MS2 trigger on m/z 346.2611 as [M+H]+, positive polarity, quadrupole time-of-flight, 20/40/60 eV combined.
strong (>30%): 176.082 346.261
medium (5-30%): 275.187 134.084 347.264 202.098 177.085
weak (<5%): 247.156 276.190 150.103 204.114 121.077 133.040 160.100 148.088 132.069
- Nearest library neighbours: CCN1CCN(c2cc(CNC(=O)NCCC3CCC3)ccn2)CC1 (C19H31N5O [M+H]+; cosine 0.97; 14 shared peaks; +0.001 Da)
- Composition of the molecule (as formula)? C19H31N5O
- Precursor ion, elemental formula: C19H32N5O+
- Product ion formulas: 275.187 C15H23N4O+, 176.082 C9H10N3O+, 134.084 C8H10N2+
- Which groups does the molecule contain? tertiary amine, urea, pyridine, piperazine
- Can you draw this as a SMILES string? c1cnc(N2CCN(CC)CC2)cc1CNC(=O)NC1CCCC1C
